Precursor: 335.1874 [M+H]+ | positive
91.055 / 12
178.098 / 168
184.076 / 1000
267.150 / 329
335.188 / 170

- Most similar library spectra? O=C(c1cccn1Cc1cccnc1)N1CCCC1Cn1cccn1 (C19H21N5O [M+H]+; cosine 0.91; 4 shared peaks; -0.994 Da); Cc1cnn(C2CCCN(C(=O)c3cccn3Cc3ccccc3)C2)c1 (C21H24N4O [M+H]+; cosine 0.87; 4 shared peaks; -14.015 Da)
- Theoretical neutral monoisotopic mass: 334.1794
- Chemical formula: C20H22N4O
- Give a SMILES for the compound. C(C1CCCN1C(=O)c1cccn1Cc1ccccc1)n1cccn1
- Instrument: Bruker timsTOF Pro 2
- Energy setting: 20 eV
- Collision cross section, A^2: 172.3
